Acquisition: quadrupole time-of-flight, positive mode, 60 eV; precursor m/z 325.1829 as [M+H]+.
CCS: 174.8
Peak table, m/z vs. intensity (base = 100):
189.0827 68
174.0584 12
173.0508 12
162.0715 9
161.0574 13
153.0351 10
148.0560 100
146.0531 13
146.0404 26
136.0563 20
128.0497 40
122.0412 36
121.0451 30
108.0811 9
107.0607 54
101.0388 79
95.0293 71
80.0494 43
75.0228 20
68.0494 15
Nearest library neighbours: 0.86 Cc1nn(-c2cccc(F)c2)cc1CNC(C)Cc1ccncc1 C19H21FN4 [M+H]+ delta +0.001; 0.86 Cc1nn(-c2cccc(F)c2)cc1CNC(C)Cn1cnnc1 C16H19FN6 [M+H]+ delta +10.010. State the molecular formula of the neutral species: C19H21FN4. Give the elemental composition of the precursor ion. C19H22FN4+. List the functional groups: secondary amine; benzene ring; pyridine; pyrazole; aryl fluoride. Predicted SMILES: c1c(CNC(CC)c2ccncc2)c(C)nn1-c1cccc(F)c1.
